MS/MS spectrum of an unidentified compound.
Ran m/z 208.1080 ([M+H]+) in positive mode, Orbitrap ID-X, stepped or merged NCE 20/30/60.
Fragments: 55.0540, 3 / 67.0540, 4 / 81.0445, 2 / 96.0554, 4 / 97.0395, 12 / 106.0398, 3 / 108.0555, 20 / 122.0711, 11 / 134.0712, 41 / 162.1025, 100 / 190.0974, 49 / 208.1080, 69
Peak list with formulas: 190.0974 C10H12N3O+, 162.1025 C9H12N3+, 134.0712 C7H8N3+, 122.0711 C6H8N3+, 108.0555 C5H6N3+, 96.0554 C4H6N3+, 67.0540 C5H7+. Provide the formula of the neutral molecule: C10H13N3O2. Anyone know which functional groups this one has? carboxylic acid; piperidine; pyrimidine. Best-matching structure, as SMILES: O=C(O)C1CCCN(c2ncccn2)C1.
